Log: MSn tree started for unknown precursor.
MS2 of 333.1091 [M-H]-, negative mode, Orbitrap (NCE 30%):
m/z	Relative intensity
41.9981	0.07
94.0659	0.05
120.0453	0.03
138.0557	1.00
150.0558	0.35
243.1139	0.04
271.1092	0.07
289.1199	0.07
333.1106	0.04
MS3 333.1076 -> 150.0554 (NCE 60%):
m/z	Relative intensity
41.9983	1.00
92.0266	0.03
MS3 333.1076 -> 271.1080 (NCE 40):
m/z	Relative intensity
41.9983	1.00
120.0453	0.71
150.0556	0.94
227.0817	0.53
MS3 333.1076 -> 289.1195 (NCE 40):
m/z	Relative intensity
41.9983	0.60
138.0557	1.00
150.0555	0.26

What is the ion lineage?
C16H17N2O6- -(C8H9NO4)-> C8H8NO2-
C16H17N2O6- -(CH2O3)-> C15H15N2O3-
C16H17N2O6- -(CO2)-> C15H17N2O4-
- Top-ranked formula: C16H18N2O6
- To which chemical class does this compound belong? Organic acids and derivatives > Carboxylic acids and derivatives > Amino acids, peptides, and analogues
- SMILES: COc1cccc(C(=O)NC2CC(N)(C(=O)O)C3C(C(=O)O)C23)c1
- Name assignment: (1S,2S,4S,5R,6S)-2-amino-4-((3-methoxybenzene-1-carbonyl)amino)bicyclo(3.1.0)hexane-2,6-dicarboxylic acid
